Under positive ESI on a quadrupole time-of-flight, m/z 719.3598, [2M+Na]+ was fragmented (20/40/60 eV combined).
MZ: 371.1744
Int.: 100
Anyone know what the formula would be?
C19H25FN2O3
Exercise: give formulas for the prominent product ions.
371.1744 C19H25FN2NaO3+
